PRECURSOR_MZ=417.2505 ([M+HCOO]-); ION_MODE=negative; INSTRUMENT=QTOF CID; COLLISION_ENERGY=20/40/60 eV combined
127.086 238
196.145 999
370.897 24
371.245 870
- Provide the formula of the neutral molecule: C21H32N4O2
- MS2 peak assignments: 371.245 C21H31N4O2-, 196.145 C10H18N3O-, 127.086 C6H11N2O-
- Which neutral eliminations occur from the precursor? CH2O2 (formic acid from the adduct) to 371.245
- functional_groups: amide, tertiary amine, urea, benzene ring, piperazine, pyrrolidine
- Tentative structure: Cc1cccc(C)c1CCNC(=O)N1CCN(C(=O)C2CCCN2C)CC1
